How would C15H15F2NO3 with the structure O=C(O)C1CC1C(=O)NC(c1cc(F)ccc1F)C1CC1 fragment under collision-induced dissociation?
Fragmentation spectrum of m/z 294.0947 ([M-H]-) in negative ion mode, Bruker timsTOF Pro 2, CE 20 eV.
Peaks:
mz,intensity
113.0208,26
135.0621,16
148.0332,39
163.0564,31
189.0579,6
230.0989,16
250.1050,16
294.0948,100
CCS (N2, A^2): 167.1
